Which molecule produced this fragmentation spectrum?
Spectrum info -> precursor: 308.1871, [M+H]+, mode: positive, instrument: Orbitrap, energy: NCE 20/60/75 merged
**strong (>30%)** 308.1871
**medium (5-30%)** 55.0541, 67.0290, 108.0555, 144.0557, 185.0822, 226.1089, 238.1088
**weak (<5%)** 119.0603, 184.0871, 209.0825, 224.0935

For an [M+H]+ ion, the uncharged species has mass 308.1871 - 1.0073 = 307.1798 Da.
Only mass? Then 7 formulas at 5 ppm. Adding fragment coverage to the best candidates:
C18H21N5 +0.4 ppm, 100%
C14H26FNO5 +1.0 ppm, 68%
C15H22FN5O -3.3 ppm, 46%
C18H21N5 explains the most fragment signal, so it is taken as the formula (+0.4 ppm, 11 rings plus double bonds).
With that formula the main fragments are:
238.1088 C13H12N5+, loss of C5H10
226.1089 C12H12N5+, loss of C6H10
224.0935 C12H10N5+, loss of C6H12
209.0825 C12H9N4+, loss of C6H13N
185.0822 C10H9N4+, loss of C8H13N
55.0541 C4H7+, loss of C14H15N5
Parts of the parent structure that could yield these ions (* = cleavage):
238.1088 *CN(*)c1cc(C)nc2nc(-c3ccccc3)nn12
226.1089 *N(*)c1cc(C)nc2nc(-c3ccccc3)nn12
224.0935 *N(*)c1cc(C)nc2nc(-c3ccccc3)nn12
209.0825 *c1cc(C)nc2nc(-c3ccccc3)nn12
Here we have 2-METHYL-1-{5-METHYL-2-PHENYL-[1,2,4]TRIAZOLO[1,5-A]PYRIMIDIN-7-YL}PIPERIDINE, C18H21N5, whose SMILES is N1(c2cc(C)nc3nc(-c4ccccc4)nn23)CCCCC1C.
